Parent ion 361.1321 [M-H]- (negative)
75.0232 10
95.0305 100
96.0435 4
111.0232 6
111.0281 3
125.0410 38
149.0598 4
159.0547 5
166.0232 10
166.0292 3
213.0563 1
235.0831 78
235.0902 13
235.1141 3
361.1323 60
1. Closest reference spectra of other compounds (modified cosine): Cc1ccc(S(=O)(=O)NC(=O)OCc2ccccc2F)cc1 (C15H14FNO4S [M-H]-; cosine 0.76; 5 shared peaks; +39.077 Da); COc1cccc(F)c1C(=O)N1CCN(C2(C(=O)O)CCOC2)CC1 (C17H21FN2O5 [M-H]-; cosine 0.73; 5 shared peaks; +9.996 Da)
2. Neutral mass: 362.1390
3. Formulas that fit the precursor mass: C17H19FN4O4 (+0.9 ppm), C12H22F4N4O2S (-1.6 ppm), C13H28Cl2N2O5 (+5.1 ppm), C13H15FN10O2 (+8.4 ppm), C13H29ClFN2O2PS (+9.3 ppm); 95 CHNOPSFCl formulas within 10 ppm
4. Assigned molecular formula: C17H19FN4O4
5. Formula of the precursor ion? C17H18FN4O4-
6. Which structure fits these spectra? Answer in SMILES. n1(CC(=O)N2CCOCC2)ccc(NC(=O)c2c(F)cccc2OC)n1
7. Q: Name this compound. 2-fluoro-6-methoxy-N-{1-[2-(morpholin-4-yl)-2-oxoethyl]-1H-pyrazol-3-yl}benzamide
8. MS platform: Bruker timsTOF Pro 2
9. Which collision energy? stepped 20/40/60 eV
10. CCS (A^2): 185.4
